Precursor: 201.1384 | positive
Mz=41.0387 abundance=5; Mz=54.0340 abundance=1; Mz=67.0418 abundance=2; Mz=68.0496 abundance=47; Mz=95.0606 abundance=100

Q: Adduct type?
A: [M+H]+
Q: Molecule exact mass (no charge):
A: 200.1313
Q: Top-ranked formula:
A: C13H16N2
Q: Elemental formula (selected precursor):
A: C13H17N2+
Q: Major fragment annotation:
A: 95.0606 C5H7N2+
Q: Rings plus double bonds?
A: 7
Q: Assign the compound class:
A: Xylenes
Q: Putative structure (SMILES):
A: Cc1cccc(C(C)c2cnc[nH]2)c1C
Q: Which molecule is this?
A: 4-[(1S)-1-(2,3-dimethylphenyl)ethyl]-1H-imidazole
Q: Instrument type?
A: Orbitrap ID-X
Q: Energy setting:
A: 60% (normalized)
